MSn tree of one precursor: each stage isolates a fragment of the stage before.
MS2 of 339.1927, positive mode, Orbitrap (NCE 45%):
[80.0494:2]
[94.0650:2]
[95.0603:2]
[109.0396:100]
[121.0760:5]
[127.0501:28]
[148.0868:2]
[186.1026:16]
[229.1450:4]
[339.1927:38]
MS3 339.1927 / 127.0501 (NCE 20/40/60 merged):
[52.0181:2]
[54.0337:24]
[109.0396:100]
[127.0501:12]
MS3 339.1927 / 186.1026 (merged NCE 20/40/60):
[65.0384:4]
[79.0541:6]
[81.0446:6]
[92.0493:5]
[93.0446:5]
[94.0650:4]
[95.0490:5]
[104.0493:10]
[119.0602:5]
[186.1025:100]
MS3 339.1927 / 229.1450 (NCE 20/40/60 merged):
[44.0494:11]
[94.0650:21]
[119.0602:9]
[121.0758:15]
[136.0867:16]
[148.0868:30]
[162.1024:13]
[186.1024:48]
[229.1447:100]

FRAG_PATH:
C18H23N6O+, minus C7H11N3O gives C11H12N3+
C18H23N6O+, minus C5H6N2O gives C13H17N4+
Question: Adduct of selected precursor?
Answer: [M+H]+
Question: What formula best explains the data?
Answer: C18H22N6O
Question: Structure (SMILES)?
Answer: Cn1ccc(C(=O)N2CC3CN(c4ccc(C5CC5)nn4)CC3C2)n1
